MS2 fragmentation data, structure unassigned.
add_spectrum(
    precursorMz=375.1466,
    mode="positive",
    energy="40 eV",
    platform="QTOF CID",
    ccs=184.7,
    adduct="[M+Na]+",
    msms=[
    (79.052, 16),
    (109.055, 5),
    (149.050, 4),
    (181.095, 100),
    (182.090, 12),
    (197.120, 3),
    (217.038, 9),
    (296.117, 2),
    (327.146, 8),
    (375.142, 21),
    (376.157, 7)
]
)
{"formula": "C16H24N4O3S", "rdbe": "7", "smiles": "COC(=O)N1CCCN(C(=O)Nc2nc3c(s2)CCCCC3)CC1", "name": "methyl 4-({4H,5H,6H,7H,8H-cyclohepta[d][1,3]thiazol-2-yl}carbamoyl)-1,4-diazepane-1-carboxylate"}
